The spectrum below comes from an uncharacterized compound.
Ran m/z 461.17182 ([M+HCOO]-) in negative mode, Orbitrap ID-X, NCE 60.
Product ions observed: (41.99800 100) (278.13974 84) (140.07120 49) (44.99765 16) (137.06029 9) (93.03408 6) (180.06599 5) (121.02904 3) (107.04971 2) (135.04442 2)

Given [M+HCOO]-, one obtains M = 461.17182 - 44.9982 = 416.1736 Da.
Taking C22H25FN2O5 from the 75 candidates at 5 ppm (-2.7 ppm error, RDBE 11).
MS2 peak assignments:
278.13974 C15H20NO4-, loss of C8H6FNO3
180.06599 C9H10NO3-, loss of C14H16FNO4
140.07120 C7H10NO2-, loss of C16H16FNO5
137.06029 C8H9O2-, loss of C15H17FN2O5
93.03408 C6H5O-, loss of C17H21FN2O6
44.99765 CHO2-, loss of C22H25FN2O5
41.99800 CNO-, loss of C22H26FNO6; cyanate
Portions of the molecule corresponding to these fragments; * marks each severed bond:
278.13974 *OC1CCCC(NC(=O)c2ccc(OC)cc2OC)C1
180.06599 *NC(=O)c1ccc(OC)cc1OC
137.06029 *c1ccc(OC)cc1OC
Structure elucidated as C1CC(NC(=O)c2ccc(OC)cc2OC)CC(OC(=O)Nc2ccc(F)cc2)C1; its formula is C22H25FN2O5.
